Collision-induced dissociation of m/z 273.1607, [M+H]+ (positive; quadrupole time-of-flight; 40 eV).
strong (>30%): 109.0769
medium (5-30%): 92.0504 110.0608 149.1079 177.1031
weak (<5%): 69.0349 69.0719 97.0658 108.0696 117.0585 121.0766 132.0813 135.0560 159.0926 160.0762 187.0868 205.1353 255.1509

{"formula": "C16H20N2O2", "fragments": "255.1509 C16H19N2O+; 205.1353 C12H17N2O+; 177.1031 C10H13N2O+; 149.1079 C9H13N2+; 135.0560 C7H7N2O+; 110.0608 C6H8NO+; 109.0769 C6H9N2+; 92.0504 C6H6N+", "neutral_losses": "H2O (water) to 255.1509", "smiles": "O=C(Nc1cccc(NC(=O)C2CC2)c1)C1CCCC1", "name": "N-(3-cyclopropaneamidophenyl)cyclopentanecarboxamide"}
